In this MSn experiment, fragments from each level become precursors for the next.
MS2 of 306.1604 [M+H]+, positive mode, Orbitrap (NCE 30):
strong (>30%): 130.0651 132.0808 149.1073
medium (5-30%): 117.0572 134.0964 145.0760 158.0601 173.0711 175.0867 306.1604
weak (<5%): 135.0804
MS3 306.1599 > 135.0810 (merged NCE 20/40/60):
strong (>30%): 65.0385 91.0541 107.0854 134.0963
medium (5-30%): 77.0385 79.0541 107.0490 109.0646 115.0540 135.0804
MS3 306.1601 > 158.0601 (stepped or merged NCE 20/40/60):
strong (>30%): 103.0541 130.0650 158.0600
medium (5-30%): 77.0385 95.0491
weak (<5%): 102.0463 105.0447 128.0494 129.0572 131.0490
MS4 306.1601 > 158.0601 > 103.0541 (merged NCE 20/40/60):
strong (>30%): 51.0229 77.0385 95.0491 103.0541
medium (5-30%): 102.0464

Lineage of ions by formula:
C19H20N3O+ -(C9H12N2)-> C10H8NO+ -(C2HNO)-> C8H7+
formula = C19H19N3O
name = N'-(2,4-dimethylbenzylidene)-2-(1H-indol-3-yl)acetohydrazide
smiles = Cc1ccc(C=NNC(=O)Cc2c[nH]c3ccccc23)c(C)c1
